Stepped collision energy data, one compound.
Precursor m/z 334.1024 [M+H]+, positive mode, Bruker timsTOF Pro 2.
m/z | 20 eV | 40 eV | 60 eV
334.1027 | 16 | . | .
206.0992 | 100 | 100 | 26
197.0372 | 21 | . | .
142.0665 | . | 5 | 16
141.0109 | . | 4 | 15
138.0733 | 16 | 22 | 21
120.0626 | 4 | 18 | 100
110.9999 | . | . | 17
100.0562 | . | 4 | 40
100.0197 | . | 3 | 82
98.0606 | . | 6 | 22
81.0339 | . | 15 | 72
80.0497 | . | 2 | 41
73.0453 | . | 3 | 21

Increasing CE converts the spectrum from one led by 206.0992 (C9H14F2NO2+) to one led by 120.0626 (C5H8F2N+).
{"fragments": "206.0992 C9H14F2NO2+, 142.0665 C7H9FNO+, 138.0733 C5H10F2NO+, 120.0626 C5H8F2N+, 110.9999 C6H4Cl+, 100.0562 C5H7FN+, 100.0197 C4H3FNO+, 98.0606 C5H8NO+", "formula": "C15H18ClF2NO3", "smiles": "O=C(CCCOc1ccccc1Cl)N1CC(F)(F)CC1CO"}
